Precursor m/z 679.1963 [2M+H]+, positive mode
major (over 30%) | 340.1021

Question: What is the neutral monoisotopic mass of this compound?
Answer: 339.0943
Question: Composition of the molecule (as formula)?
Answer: C14H12F3N5O2
Question: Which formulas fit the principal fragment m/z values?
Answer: 340.1021 C14H13F3N5O2+
Question: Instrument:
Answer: Bruker timsTOF Pro 2
Question: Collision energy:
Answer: 20 eV
Question: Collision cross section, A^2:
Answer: 246.2
